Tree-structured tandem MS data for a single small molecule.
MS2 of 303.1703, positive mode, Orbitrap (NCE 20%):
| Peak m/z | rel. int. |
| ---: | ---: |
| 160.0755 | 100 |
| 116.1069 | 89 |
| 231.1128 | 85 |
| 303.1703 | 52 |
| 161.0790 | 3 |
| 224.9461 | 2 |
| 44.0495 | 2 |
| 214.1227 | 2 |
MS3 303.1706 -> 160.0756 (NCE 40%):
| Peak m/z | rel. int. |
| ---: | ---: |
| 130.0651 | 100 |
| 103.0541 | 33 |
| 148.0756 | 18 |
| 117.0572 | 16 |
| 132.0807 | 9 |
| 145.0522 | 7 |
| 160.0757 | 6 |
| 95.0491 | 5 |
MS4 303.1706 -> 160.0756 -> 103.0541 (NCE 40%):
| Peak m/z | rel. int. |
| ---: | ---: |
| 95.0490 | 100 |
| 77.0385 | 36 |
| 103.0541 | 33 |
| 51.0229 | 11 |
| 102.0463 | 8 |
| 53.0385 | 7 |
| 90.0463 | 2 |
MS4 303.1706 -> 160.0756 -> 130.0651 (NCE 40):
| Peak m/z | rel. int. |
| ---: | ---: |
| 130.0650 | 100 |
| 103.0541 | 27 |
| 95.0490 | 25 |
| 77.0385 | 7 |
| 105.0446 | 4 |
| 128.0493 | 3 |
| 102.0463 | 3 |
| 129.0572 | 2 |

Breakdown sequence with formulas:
C17H23N2O3+ -(C7H13NO2)-> C10H10NO+ -(C2H3NO)-> C8H7+
C17H23N2O3+ -(C7H13NO2)-> C10H10NO+ -(CH2O)-> C9H8N+
{"adduct": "[M+H]+", "formula": "C17H22N2O3", "smiles": "COc1cccc2[nH]cc(CC(=O)N3CCOCC3(C)C)c12"}
